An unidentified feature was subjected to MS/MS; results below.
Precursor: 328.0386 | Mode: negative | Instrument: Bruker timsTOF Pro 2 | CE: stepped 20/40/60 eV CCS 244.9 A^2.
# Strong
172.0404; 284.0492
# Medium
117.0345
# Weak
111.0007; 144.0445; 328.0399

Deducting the [M-H]- adduct from the precursor gives 328.0386 + 1.0073 = 329.0459 Da.
Taking C17H12ClNO4 from the 90 candidates at 10 ppm (+1.2 ppm error, RDBE 12).
Can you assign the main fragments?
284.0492 C16H11ClNO2-, loss of carbon dioxide (CO2)
172.0404 C10H6NO2-, loss of C7H5ClO2
117.0345 C8H5O-, loss of C9H6ClNO3
Here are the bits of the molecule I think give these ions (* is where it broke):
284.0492 *c1oc2ccccc2c1CNC(=O)c1ccccc1Cl
117.0345 *c1oc2ccccc2c1*
Result: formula C17H12ClNO4, SMILES O=C(NCc1c(C(=O)O)oc2ccccc12)c1ccccc1Cl
